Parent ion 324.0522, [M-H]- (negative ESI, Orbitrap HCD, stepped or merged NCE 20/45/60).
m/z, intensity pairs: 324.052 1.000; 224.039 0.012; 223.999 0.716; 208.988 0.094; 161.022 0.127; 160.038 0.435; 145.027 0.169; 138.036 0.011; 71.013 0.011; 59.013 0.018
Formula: C12H14F3NO4S
Smiles: O=S(=O)(NCC1(O)CCOC1)c1ccc(C(F)(F)F)cc1
